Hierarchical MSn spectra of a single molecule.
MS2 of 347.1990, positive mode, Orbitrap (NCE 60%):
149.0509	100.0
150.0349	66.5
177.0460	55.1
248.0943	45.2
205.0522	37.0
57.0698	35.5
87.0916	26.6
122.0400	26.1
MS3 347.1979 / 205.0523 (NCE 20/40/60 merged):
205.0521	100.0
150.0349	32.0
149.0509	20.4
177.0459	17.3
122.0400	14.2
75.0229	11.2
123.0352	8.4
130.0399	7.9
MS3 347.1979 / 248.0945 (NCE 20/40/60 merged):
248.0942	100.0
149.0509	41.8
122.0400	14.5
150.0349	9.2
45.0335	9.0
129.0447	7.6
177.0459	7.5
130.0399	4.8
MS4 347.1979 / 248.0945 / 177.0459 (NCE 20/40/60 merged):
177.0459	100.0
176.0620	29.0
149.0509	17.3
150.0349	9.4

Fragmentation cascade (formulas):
C17H24FN6O+, minus C8H18N2 gives C9H6FN4O+
C17H24FN6O+, minus C6H13N gives C11H11FN5O+
{"adduct": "[M+H]+", "formula": "C17H23FN6O", "smiles": "CC(C)CN1CCN(C(=O)c2n[nH]nc2Nc2ccccc2F)CC1", "name": "{5-[(2-fluorophenyl)amino]-1H-1,2,3-triazol-4-yl}[4-(2-methylpropyl)piperazin-1-yl]methanone"}
